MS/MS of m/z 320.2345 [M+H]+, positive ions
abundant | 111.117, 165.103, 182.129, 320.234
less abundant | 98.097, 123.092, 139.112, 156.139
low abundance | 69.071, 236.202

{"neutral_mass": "319.2260", "formula": "C18H29N3O2", "fragments": "182.129 C9H16N3O+; 165.103 C9H13N2O+; 111.117 C8H15+", "smiles": "C1CCC(CC(C)C(=O)NC2(c3noc(C)n3)CCCCC2)C1", "instrument": "Bruker timsTOF Pro 2", "collision_energy": "20 eV"}
